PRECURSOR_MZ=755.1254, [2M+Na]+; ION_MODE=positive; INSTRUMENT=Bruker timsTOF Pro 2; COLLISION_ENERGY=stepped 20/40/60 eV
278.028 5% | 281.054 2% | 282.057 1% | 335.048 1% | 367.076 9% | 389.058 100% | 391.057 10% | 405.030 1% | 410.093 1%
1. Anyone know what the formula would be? C16H15FN2O5S
2. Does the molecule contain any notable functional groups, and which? ester, amide, methoxy, aniline nitrogen, sulfonamide, benzene ring, aryl fluoride
3. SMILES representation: COC(=O)CNC(=O)c1cccc(S(=O)(=O)Nc2ccc(F)cc2)c1
